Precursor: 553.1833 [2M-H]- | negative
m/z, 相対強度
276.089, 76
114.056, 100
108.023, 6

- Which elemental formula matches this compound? C14H15NO5
- Which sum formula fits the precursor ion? C28H29N2O10-
- Assigned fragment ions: 276.089 C14H14NO5-, 114.056 C5H8NO2-, 108.023 C6H4O2-
- Annotated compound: 1-(2,3-dihydro-1,4-benzodioxine-2-carbonyl)pyrrolidine-2-carboxylic acid
- SMILES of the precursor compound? C1Oc2ccccc2OC1C(=O)N1CCCC1C(=O)O
- Instrument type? Bruker timsTOF Pro 2
- CE: 40 eV
- CCS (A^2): 222.2
